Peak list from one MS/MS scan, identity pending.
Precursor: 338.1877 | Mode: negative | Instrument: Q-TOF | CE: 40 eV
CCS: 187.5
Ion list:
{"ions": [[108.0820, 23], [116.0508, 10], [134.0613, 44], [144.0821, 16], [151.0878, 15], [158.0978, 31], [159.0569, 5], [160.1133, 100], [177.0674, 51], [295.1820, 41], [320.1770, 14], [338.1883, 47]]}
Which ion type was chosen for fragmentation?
[M-H]-
Loss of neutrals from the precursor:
CHNO (isocyanic acid) to 295.1820
Which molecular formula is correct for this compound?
C20H25N3O2
Structure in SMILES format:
C1(C(C)C)CN(C(=O)c2[nH]c(C)c(C(N)=O)c2CC)c2ccccc21
Which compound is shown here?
4-ethyl-2-methyl-5-[3-(propan-2-yl)-2,3-dihydro-1H-indole-1-carbonyl]-1H-pyrrole-3-carboxamide
